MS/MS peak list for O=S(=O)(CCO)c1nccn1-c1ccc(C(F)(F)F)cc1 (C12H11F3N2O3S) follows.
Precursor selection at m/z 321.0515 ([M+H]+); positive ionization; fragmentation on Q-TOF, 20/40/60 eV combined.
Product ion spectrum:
INTENSE [> 30 %]: m/z 213.064, 321.052
MODERATE [5–30 %]: m/z 145.026, 166.047, 172.037, 200.032, 259.015, 303.042
